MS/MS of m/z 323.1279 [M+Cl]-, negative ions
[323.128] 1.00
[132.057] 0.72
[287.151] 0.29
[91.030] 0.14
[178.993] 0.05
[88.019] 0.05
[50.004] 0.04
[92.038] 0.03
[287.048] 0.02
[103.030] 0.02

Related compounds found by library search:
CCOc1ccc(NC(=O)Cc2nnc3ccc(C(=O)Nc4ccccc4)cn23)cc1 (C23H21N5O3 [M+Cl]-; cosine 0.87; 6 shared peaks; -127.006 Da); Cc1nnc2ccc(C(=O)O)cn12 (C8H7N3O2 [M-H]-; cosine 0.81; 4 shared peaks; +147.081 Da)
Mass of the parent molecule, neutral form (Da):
288.1586
What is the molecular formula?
C15H20N4O2
For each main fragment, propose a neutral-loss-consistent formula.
287.151 C15H19N4O2-; 132.057 C7H6N3-; 50.004 C3N-
Proposed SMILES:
Cc1nnc2ccc(C(=O)NC3CCOC(C)(C)C3)cn12
Instrument:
Orbitrap ID-X, MSn scans merged into one pseudo-MS2
Collision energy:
merged NCE 15/20/40/60
